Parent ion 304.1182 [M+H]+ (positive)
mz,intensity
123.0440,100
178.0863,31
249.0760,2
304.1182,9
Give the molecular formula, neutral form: C16H17NO5
Formula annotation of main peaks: 178.0863 C10H12NO2+; 123.0440 C7H7O2+
What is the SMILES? Cc1cc(C(=O)N2CC(Oc3cc(C)oc(=O)c3)C2)c(C)o1
MS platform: Orbitrap ID-X
Energy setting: 15% (normalized)
